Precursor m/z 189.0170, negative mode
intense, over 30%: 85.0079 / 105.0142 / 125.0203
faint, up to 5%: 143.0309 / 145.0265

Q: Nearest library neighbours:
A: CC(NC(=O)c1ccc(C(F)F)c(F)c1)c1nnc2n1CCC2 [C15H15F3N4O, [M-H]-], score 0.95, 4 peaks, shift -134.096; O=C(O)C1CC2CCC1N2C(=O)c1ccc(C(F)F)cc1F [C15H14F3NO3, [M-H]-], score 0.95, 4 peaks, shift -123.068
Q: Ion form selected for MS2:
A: [M-H]-
Q: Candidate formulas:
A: C8H5F3O2 (+0.6 ppm), C6H2N6O2 (+1.9 ppm), C6H10N2OS2 (+4.3 ppm)
Q: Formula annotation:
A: C8H5F3O2
Q: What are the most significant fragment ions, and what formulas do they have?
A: 125.0203 C7H3F2-; 105.0142 C7H2F-
Q: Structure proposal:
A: O=C(O)c1ccc(C(F)F)cc1F
Q: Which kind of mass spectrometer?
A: Orbitrap ID-X
Q: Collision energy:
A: NCE 60%
